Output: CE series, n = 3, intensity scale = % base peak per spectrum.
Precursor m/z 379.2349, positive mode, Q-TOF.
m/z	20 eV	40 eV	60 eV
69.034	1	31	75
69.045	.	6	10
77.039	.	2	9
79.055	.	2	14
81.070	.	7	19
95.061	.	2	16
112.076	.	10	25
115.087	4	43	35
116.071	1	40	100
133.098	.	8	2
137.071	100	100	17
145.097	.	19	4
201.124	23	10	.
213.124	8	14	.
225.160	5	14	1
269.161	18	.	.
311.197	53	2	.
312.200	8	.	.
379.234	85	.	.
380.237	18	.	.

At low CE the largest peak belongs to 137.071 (C7H9N2O+); by high CE, 116.071 (C5H10NO2+) is largest.
1. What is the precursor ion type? [M+H]+
2. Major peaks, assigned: 311.197 C16H27N2O4+, 269.161 C12H21N4O3+, 225.160 C12H21N2O2+, 213.124 C10H17N2O3+, 201.124 C9H17N2O3+, 145.097 C6H13N2O2+, 137.071 C7H9N2O+, 116.071 C5H10NO2+
3. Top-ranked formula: C19H30N4O4
4. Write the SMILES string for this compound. COCC(=O)N1CCN(C(=O)CC(C)n2cccn2)CCC12CCOCC2
